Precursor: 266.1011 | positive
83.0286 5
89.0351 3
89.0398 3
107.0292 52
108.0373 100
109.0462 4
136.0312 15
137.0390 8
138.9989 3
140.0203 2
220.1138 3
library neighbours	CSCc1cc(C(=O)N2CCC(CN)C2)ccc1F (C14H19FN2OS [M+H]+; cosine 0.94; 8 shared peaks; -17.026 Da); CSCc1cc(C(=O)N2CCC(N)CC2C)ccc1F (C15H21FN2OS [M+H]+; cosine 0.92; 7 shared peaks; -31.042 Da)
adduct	[M+H-NH3]+
neutral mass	282.1202
candidate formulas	C14H19FN2OS (+0.6 ppm), C12H21F2O3P (+2.6 ppm), C11H20F2N2O2S (-3.5 ppm), C9H22N4O2S2 (+6.9 ppm); 23 CHNOPSFCl formulas within 10 ppm
formula	C14H19FN2OS
fragments	109.0462 C7H6F+; 108.0373 C7H5F+; 107.0292 C7H4F+
smiles	CSCc1cc(C(=O)N2CCCC(N)C2)ccc1F
instrument	Bruker timsTOF Pro 2
collision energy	60 eV
ccs	158.2
